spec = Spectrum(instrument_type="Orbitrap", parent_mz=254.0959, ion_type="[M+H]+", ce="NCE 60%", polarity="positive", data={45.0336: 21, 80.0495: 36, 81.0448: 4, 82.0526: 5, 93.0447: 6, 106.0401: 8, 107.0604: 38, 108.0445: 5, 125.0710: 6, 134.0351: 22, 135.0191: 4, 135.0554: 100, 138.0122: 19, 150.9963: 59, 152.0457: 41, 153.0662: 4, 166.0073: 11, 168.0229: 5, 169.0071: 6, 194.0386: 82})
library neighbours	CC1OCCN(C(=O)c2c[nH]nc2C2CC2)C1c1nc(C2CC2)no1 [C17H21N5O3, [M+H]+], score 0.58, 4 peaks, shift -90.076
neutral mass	253.0885
candidate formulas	C11H15N3O2S (+0.5 ppm), C19H11N (-2.1 ppm), C9H17FNO4P (+2.8 ppm), C6H16ClN7S (+3.9 ppm), C8H16FN3O3S (-4.0 ppm); 9 CHNOPSFCl formulas within 5 ppm
formula	C11H15N3O2S
class	Pyrrolopyrimidines
groups	pyrimidine
smiles	CC(C)OCCn1c(=S)[nH]c(=O)c2[nH]ccc21
name	Verdiperstat
